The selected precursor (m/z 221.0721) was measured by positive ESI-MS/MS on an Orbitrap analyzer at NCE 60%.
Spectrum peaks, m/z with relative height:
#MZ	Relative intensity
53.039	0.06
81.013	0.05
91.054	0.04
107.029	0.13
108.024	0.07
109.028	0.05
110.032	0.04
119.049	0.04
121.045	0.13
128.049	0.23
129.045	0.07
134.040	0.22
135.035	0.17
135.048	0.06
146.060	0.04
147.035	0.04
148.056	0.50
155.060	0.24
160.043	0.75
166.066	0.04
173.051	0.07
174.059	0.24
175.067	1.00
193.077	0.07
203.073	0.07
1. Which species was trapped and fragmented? [M+H]+
2. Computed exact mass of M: 220.0648
3. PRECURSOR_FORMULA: C11H10FN2O2+
4. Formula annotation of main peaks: 175.067 C10H8FN2+; 160.043 C9H5FN2+; 155.060 C10H7N2+
5. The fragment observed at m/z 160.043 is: C9H5FN2+
6. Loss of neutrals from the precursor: CH2O2 (formic acid (or H2O + CO)) to 175.067
7. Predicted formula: C11H9FN2O2
8. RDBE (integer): 8
9. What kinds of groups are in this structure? carboxylic acid, benzene ring, aryl fluoride
10. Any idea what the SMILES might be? n1c(C)c(C)nc2cc(F)cc(C(=O)O)c12
11. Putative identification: 7-fluoro-2,3-dimethylquinoxaline-5-carboxylic acid
